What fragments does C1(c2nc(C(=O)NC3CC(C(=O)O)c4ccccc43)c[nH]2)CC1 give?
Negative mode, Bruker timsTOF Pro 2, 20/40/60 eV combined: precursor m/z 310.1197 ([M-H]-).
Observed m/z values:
dominant (above 30% of base peak): [266.1299]
intermediate (5-30%): [107.0615 150.0674]
minor (below 5%): [106.0535]
Ion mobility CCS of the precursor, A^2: 182.6
